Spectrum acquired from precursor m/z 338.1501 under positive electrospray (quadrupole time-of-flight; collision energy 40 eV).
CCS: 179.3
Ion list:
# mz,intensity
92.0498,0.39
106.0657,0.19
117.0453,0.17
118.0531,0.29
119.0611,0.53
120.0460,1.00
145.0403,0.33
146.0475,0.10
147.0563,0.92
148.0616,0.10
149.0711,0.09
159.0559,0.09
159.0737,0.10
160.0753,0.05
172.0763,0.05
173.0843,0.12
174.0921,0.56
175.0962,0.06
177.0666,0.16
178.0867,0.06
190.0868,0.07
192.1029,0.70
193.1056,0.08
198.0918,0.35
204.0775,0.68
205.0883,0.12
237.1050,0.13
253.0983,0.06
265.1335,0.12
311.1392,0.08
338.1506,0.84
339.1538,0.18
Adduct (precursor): [M+H]+
Based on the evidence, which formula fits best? C19H19N3O3
Structure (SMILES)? N1(C(=O)c2ccc3cncn3c2)CC(O)CC1c1cccc(OC)c1
What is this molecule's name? 1-{imidazo[1,5-a]pyridine-6-carbonyl}-5-(3-methoxyphenyl)pyrrolidin-3-ol
